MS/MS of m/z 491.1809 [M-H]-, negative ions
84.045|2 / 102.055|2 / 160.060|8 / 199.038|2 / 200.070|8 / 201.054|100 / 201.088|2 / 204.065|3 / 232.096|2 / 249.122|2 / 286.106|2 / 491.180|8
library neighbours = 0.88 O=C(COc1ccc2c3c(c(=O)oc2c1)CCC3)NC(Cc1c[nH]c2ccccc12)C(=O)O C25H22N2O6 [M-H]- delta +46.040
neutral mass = 492.1897
candidate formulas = C18H34ClFN2O10 (-0.9 ppm), C15H31ClF6N6OS (+1.8 ppm), C27H28N2O7 (-3.0 ppm); 159 CHNOPSFCl formulas within 5 ppm
formula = C27H28N2O7
fragments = 204.065 C11H10NO3-, 201.054 C12H9O3-, 200.070 C12H10NO2-
smiles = O=C(O)CCCNC(=O)C(Cc1ccccc1)NC(=O)COc1ccc2c3c(c(=O)oc2c1)CCC3
instrument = Orbitrap ID-X
collision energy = merged NCE 20/30/60
